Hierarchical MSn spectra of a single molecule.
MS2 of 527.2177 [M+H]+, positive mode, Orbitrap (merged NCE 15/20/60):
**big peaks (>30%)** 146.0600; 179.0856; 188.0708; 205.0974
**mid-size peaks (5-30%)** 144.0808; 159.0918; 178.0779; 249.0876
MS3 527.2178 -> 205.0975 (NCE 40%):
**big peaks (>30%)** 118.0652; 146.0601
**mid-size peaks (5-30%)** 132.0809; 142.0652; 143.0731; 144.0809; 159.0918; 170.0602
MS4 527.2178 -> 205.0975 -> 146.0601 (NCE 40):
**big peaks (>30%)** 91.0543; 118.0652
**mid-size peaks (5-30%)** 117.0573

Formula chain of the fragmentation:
C31H31N2O6+ -(C20H18O4)-> C11H13N2O2+ -(C2H5NO)-> C9H8NO+
Molecular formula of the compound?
C31H30N2O6
Compound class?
Fluorenes
What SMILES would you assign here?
CC(C)(C)OC(=O)n1cc(CC(NC(=O)OCC2c3ccccc3-c3ccccc32)C(=O)O)c2ccccc21
Compound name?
Fmoc-D-Trp(Boc)-OH
